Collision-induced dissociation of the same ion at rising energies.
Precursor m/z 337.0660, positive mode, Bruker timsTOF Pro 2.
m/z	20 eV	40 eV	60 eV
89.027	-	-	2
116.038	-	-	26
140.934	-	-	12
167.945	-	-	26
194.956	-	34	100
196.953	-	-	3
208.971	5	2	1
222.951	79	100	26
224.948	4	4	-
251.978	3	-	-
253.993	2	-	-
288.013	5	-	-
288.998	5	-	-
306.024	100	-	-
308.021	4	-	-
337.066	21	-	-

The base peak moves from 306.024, C13H13BrN3O+, at the lowest energy to 194.956, C7H4BrN2+, at the highest.
Adduct: [M+H]+
Fragments: 306.024 C13H13BrN3O+; 222.951 C8H4BrN2O+; 194.956 C7H4BrN2+; 116.038 C7H4N2+
Formula: C14H17BrN4O
Smiles: CN(C(=O)c1cc(Br)cc2[nH]cnc12)C(CN)C1CC1
